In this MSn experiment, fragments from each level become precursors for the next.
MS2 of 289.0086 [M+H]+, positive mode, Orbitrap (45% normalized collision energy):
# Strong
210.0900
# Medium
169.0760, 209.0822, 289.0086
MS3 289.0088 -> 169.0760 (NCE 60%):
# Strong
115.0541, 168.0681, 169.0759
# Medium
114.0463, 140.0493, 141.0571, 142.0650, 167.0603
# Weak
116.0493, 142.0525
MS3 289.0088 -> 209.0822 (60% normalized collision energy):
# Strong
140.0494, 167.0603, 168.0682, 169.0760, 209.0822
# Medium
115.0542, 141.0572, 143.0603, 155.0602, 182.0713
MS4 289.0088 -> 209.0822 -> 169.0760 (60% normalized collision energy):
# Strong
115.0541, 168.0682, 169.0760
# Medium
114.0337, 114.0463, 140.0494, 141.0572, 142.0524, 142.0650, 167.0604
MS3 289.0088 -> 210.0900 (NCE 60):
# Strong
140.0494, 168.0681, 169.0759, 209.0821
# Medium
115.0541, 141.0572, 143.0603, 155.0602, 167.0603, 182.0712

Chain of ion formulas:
C12H10BrN4+ -(BrH)-> C12H9N4+ -(CN2)-> C11H9N2+
C12H10BrN4+ -(Br)-> C12H10N4+
Based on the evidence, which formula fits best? C12H9BrN4
Biosynthetic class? Alkaloids / Histidine alkaloids
What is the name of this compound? 4-(5-bromo-1H-indol-3-yl)pyrimidin-2-amine
Any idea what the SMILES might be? Nc1nccc(-c2c[nH]c3ccc(Br)cc23)n1
